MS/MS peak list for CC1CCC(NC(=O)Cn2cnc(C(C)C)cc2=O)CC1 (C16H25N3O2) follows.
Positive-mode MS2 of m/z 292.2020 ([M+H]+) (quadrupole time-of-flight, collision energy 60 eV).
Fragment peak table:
ms2 <- data.frame(mz = c(67.0552, 77.0392, 84.0818, 94.0659, 95.0496, 95.0864, 96.0445, 97.0523, 97.1019, 112.0763, 124.0635, 139.0871),
  intensity = c(283, 85, 133, 144, 210, 206, 160, 145, 80, 712, 153, 999))
